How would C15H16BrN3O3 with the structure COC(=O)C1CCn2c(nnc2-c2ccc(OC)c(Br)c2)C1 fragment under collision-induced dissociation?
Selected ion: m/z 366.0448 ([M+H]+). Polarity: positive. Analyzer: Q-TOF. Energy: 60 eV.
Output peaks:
	moz: 93.0452; rel: 0.05; ion: C5H5N2+
	moz: 95.0609; rel: 0.04
	moz: 118.0290; rel: 0.05
	moz: 134.0604; rel: 0.10
	moz: 160.0764; rel: 0.04
	moz: 183.0793; rel: 0.11
	moz: 184.0872; rel: 1.00; ion: C11H10N3+
	moz: 196.9481; rel: 0.09
	moz: 210.0681; rel: 0.04; ion: C12H8N3O+
	moz: 211.0739; rel: 0.04
	moz: 211.9712; rel: 0.35
	moz: 212.0820; rel: 0.85; ion: C12H10N3O+
	moz: 226.0985; rel: 0.39; ion: C13H12N3O+
	moz: 244.1084; rel: 0.21; ion: C13H14N3O2+
	moz: 261.9974; rel: 0.06; ion: C11H9BrN3+
	moz: 263.0045; rel: 0.08
	moz: 266.9996; rel: 0.05
	moz: 272.1041; rel: 0.54; ion: C14H14N3O3+
	moz: 291.0006; rel: 0.21
	moz: 306.0240; rel: 0.25; ion: C13H13BrN3O+
